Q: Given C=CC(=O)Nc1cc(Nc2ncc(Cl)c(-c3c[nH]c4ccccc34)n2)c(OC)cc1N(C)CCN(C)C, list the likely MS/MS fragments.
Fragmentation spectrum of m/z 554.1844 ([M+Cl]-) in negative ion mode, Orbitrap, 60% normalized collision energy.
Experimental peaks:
243.0438 = 42 = C12H8ClN4-
257.1027 = 37
304.1189 = 36
305.1221 = 54
375.0777 = 31
389.0895 = 37
459.1334 = 100 = C24H20ClN6O2-
